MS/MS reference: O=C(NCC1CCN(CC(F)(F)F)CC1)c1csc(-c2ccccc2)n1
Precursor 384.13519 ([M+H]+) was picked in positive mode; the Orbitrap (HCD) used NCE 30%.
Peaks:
m/z = 384.13460; 285.10572; 217.04294; 206.02692; 205.04298; 180.09936
RA = 22; 6; 6; 8; 2; 100
